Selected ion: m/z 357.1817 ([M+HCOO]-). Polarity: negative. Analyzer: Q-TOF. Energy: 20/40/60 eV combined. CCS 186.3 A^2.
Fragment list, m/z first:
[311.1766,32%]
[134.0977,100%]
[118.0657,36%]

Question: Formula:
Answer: C19H24N2O2
Question: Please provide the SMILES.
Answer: COc1ccc(CCNC(=O)C(c2ccncc2)C(C)C)cc1
